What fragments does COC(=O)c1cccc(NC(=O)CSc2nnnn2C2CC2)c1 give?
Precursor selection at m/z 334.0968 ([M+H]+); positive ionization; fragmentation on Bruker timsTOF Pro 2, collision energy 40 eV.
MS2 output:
219.023|28; 192.013|32 (C9H6NO2S+); 182.028|43 (C8H8NO2S+); 165.025|31 (C6H5N4S+); 164.071|47 (C9H10NO2+); 164.017|32 (C8H6NOS+); 163.034|13; 160.040|11 (C9H6NO2+); 152.017|41; 151.064|12; 150.002|100; 146.025|56 (C8H4NO2+); 136.022|48 (C7H6NS+); 133.053|22; 132.046|31 (C8H6NO+); 124.022|11; 122.991|16; 122.007|34; 120.045|33 (C7H6NO+); 104.050|12 (C7H6N+)
